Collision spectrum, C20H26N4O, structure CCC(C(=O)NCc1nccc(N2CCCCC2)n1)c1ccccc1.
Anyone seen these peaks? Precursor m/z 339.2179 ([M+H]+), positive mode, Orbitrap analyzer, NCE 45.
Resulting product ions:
1) 84.0804;8 (C5H10N+)
2) 86.0597;3 (C4H8NO+)
3) 91.0538;39 (C7H7+)
4) 105.0695;14 (C8H9+)
5) 114.0544;6
6) 119.0851;20 (C9H11+)
7) 176.1185;3 (C10H14N3+)
8) 177.1257;35 (C10H15N3+)
9) 193.1444;100 (C10H17N4+)
10) 321.2072;13 (C20H25N4+)
11) 339.2174;9 (C20H27N4O+)
